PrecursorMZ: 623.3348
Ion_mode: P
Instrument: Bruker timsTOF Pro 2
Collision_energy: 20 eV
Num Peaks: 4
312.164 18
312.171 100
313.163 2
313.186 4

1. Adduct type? [2M+H]+
2. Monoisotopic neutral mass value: 311.1634
3. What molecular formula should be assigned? C18H21N3O2
4. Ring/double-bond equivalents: 10
